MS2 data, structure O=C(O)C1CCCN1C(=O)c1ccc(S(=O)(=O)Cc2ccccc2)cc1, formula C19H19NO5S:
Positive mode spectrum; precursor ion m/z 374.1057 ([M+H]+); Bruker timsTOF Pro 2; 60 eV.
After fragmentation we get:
strong (>30%): 91.055 [C7H7+] 104.026 [C7H4O+] 120.021
medium (5-30%): 76.031 [C6H4+] 92.026 93.033 121.028 167.988 [C7H4O3S+]
